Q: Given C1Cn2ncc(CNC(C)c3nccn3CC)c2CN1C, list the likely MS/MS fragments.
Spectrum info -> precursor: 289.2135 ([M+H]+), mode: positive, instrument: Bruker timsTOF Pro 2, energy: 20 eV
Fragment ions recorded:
+, 0-5% | 289.2144 / 152.1192
++, 5-30% | 123.0924 / 107.0612
+++, 30-100% | 150.1031
